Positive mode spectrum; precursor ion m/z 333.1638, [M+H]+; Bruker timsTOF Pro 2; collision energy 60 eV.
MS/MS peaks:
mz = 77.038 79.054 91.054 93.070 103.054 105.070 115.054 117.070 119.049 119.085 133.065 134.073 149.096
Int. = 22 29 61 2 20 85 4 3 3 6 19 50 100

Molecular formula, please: C18H24N2O2S. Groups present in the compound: amide; methoxy; benzene ring; thiazole. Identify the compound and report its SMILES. CCc1nc(CC(=O)N(C)Cc2cc(C)c(OC)c(C)c2)cs1.
